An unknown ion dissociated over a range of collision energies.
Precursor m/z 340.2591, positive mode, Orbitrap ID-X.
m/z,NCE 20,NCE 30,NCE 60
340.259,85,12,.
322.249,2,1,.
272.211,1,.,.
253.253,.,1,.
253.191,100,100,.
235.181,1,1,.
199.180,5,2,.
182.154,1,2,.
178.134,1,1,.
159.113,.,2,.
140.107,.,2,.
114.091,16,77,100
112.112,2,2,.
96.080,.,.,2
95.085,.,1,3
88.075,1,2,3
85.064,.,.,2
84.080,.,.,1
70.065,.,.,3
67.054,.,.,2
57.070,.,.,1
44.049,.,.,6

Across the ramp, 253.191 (C14H25N2O2+) is the base peak at the low end and 114.091 (C6H12NO+) at the high end.
adduct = [M+H]+
fragments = 253.191 C14H25N2O2+; 114.091 C6H12NO+
formula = C18H33N3O3
smiles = O=C(CN1CCCC1CO)NCC1(N2CCOCC2)CCCCC1
